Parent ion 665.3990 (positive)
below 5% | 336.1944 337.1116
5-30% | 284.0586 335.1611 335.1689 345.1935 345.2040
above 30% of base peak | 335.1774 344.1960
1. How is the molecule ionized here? [2M+Na]+
2. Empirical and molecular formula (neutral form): C17H27N3O3
3. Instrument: Bruker timsTOF Pro 2
4. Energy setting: 40 eV
5. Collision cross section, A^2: 262.5
